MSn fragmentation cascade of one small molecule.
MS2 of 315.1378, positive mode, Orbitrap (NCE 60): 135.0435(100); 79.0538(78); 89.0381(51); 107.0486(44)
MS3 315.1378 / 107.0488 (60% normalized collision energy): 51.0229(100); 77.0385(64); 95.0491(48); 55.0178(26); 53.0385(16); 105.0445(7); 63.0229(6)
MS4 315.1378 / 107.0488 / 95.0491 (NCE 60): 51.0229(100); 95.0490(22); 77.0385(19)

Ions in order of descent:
C14H23N2O4S+, minus C7H16N2O3S gives C7H7O+, minus C gives C6H7O+
Precursor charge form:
[M+H]+
Empirical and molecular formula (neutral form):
C14H22N2O4S
Annotation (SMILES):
CCOC(=O)Cc1cccc(S(=O)(=O)NC(C)CCN)c1
